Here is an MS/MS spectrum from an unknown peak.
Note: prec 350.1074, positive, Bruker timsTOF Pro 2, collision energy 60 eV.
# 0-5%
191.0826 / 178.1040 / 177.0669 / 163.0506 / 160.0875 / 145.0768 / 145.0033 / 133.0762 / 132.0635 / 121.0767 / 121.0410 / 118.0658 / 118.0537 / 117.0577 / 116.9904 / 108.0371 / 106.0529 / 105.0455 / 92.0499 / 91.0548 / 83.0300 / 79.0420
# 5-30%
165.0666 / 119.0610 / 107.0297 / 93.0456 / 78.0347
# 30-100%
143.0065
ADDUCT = [M+H]+
FRAGMENTS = 165.0666 C8H9N2O2+; 143.0065 C7H5ClF+; 107.0297 C7H4F+
FORMULA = C17H17ClFN3O2
RDBE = 10
GROUPS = carboxylic acid, tertiary amine, aniline nitrogen, benzene ring, pyridine, piperazine, aryl fluoride
SMILES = O=C(O)c1cccc(N2CCN(Cc3c(F)cccc3Cl)CC2)n1
